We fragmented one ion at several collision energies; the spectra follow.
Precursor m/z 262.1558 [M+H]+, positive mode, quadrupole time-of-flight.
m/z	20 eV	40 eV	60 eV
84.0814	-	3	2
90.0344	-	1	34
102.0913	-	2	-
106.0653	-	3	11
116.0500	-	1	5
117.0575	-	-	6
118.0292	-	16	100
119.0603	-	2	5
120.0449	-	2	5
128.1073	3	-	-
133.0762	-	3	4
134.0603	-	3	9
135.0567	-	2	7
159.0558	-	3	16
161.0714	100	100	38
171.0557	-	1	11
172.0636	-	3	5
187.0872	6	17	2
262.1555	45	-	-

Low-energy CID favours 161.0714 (C9H9N2O+), whereas high-energy CID favours 118.0292 (C7H4NO+).
1. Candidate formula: C14H19N3O2
2. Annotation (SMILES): OCCCN1CCN(c2nccc3occc23)CC1
